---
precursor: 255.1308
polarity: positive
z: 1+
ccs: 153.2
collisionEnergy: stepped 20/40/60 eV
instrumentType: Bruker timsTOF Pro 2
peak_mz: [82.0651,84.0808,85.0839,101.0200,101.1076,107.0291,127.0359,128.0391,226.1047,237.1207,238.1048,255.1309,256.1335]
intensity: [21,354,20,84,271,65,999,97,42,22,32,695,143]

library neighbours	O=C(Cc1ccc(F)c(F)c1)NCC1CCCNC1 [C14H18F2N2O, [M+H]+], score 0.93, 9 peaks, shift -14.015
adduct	[M+H]+
candidate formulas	C13H16F2N2O (+1.8 ppm), C16H15FN2 (+6.3 ppm), C9H23N2O2PS (+6.8 ppm), C8H19FN4O2S (+8.8 ppm); 15 CHNOPSFCl formulas within 10 ppm
formula	C13H16F2N2O
precursor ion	C13H17F2N2O+
fragments	127.0359 C7H5F2+; 101.1076 C5H13N2+; 84.0808 C5H10N+
groups	amide, primary amine, benzene ring, pyrrolidine, aryl fluoride
smiles	C1CN(C(=O)Cc2c(F)cccc2F)CC1CN
